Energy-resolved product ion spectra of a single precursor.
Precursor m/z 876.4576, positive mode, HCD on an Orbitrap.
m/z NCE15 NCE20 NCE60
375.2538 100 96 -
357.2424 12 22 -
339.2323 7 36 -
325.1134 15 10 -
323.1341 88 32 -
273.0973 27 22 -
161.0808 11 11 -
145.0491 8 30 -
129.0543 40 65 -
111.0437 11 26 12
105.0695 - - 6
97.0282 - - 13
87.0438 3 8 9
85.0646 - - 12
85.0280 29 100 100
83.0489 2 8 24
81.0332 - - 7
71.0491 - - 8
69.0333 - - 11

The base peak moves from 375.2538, C23H35O4+, at the lowest energy to 85.0280, C4H5O2+, at the highest.
How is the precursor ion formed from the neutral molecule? [M+NH4]+. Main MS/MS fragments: 375.2538 C23H35O4+, 357.2424 C23H33O3+, 339.2323 C23H31O2+, 325.1134 C12H21O10+, 323.1341 C13H23O9+, 273.0973 C12H17O7+, 161.0808 C7H13O4+, 145.0491 C6H9O4+. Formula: C42H66O18. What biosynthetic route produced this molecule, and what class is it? Terpenoids / Steroids. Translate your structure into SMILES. COC1C(O)C(OC2CCC3(C)C(CCC4C3CCC3(C)C(C5=CC(=O)OC5)CCC43O)C2)OC(C)C1OC1OC(COC2OC(CO)C(O)C(O)C2O)C(O)C(O)C1O. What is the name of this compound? Thevetin B.
